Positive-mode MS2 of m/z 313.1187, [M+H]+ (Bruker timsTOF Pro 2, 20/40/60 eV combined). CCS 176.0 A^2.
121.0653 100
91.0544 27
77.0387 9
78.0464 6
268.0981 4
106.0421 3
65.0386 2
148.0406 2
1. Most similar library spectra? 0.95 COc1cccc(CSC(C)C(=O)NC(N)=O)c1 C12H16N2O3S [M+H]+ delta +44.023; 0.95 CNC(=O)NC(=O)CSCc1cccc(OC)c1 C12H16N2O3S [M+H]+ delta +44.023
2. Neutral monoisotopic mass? 312.1110
3. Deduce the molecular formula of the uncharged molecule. C17H16N2O4
4. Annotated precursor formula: C17H17N2O4+
5. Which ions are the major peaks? 121.0653 C8H9O+, 91.0544 C7H7+, 77.0387 C6H5+
6. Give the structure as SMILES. COc1cccc(CNC(=O)Cn2c(=O)oc3ccccc32)c1
